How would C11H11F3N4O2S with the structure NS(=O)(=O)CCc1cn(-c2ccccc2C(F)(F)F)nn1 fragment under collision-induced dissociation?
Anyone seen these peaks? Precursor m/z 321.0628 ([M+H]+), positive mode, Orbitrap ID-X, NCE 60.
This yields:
data:
  115.054: 3
  142.065: 4
  143.073: 14
  145.026: 100
  150.035: 9
  172.037: 50
  172.055: 13
  173.032: 4
  183.042: 10
  190.046: 4
  192.062: 8
  211.060: 7
